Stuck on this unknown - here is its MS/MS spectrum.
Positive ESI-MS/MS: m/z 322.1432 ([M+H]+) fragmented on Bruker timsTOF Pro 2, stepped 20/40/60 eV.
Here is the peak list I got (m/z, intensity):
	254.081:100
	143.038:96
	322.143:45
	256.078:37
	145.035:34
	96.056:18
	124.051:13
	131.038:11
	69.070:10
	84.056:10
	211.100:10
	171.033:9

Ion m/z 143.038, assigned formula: C6H8ClN2+. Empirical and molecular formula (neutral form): C15H20ClN5O. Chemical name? 2-(4-chloro-3,5-dimethyl-1H-pyrazol-1-yl)-N-[1-(1-cyclopropylethyl)-1H-pyrazol-5-yl]acetamide. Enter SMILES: Cc1nn(CC(=O)Nc2ccnn2C(C)C2CC2)c(C)c1Cl.
